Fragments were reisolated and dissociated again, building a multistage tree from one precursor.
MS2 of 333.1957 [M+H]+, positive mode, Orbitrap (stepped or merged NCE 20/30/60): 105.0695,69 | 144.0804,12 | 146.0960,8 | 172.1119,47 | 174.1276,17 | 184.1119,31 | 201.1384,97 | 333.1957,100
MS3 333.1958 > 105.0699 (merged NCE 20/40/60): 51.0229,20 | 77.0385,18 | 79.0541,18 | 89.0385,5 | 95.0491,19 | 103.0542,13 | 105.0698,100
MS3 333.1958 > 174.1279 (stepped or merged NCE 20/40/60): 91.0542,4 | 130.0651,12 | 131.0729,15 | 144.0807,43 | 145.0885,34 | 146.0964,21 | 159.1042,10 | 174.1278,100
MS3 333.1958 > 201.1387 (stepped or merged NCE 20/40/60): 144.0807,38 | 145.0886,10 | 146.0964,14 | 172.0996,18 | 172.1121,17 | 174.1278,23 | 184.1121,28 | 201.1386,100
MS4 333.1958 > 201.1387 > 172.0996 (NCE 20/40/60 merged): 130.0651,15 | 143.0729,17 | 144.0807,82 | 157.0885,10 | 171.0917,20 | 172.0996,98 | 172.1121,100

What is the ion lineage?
C22H25N2O+ -(C14H16N2O)-> C8H9+
C22H25N2O+ -(C10H9NO)-> C12H16N+
C22H25N2O+ -(C9H8O)-> C13H17N2+ -(C2H5)-> C11H12N2+
formula	C22H24N2O
smiles	CCn1cc2c3c(cccc31)CN(C(=O)Cc1ccccc1C)CC2
name	1-(1-ETHYL-1,3,4,6-TETRAHYDRO-5H-AZEPINO[5,4,3-CD]INDOL-5-YL)-2-(2-METHYLPHENYL)-1-ETHANONE
